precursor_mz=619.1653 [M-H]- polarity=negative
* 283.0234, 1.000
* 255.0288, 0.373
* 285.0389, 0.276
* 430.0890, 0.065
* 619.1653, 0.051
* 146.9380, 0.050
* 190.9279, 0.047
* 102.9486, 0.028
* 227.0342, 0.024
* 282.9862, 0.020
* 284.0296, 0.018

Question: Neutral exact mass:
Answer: 620.1741
Question: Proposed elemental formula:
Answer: C29H32O15
Question: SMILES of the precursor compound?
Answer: CC(=O)OC1C(O)C(C)OC(Oc2c(-c3ccc(O)cc3)oc3cc(OC4OC(C)C(O)C(O)C4O)cc(O)c3c2=O)C1O
Question: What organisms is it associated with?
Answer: Psacalium megaphyllum
Question: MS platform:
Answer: Orbitrap ID-X
Question: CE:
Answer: stepped or merged NCE 20/45/60
